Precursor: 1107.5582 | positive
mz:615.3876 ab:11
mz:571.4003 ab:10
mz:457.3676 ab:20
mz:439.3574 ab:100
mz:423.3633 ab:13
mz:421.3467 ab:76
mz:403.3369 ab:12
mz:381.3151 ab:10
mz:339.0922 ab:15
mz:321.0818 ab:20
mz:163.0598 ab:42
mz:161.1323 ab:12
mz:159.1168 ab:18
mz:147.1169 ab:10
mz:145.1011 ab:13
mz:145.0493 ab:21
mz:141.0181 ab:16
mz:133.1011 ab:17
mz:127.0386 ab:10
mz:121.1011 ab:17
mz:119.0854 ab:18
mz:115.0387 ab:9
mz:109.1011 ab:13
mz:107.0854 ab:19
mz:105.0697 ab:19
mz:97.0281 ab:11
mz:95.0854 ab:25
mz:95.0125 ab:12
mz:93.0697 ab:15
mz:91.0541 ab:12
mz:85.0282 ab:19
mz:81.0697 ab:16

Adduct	[M+H]+
Formula	C53H86O24
Class	Lipids and lipid-like molecules > Prenol lipids > Terpene glycosides
Groups	carboxylic acid; alcohol; glycoside
Smiles	CC1(C)CC2C3=CCC4C5(C)CCC(OC6OC(C(=O)O)C(O)C(O)C6OC6OC(CO)C(O)C(O)C6O)C(C)(CO)C5CCC4(C)C3(C)CCC2(C)C(OC2OCC(O)C(OC3OC(CO)C(O)C(O)C3O)C2O)C1O
Instrument	Orbitrap ID-X, MSn scans merged into one pseudo-MS2
Collision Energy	merged NCE 15/20/40/60
